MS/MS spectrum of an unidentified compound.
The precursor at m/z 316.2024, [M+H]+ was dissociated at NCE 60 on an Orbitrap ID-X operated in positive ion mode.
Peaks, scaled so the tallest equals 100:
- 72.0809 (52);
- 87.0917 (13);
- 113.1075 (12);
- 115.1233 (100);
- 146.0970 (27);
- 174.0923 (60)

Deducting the [M+H]+ adduct from the precursor gives 316.2024 - 1.0073 = 315.1951 Da.
The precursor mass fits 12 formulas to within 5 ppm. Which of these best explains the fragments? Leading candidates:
C9H27FN7O2P +1.1 ppm, 100%
C18H25N3O2 +1.4 ppm, 100%
C8H23F2N9O2 +2.7 ppm, 100%
Tie-break: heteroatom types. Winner C18H25N3O2 (+1.4 ppm, RDBE 8); runner-up C8H23F2N9O2 needs more element kinds.
Main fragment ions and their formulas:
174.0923 C11H12NO+, loss of C7H14N2O
146.0970 C10H12N+, loss of C8H14N2O2
115.1233 C6H15N2+, loss of C12H11NO2
87.0917 C4H11N2+, loss of C14H15NO2
72.0809 C4H10N+, loss of C14H16N2O2
These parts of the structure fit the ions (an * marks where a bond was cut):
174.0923 *Cc1cccc(N2CCCC2=O)c1
115.1233 *N1CCN(CC)CC1
87.0917 *N1CCN(*)CC1
Structure: CCN1CCN(C(=O)Cc2cccc(N3CCCC3=O)c2)CC1 (C18H25N3O2).
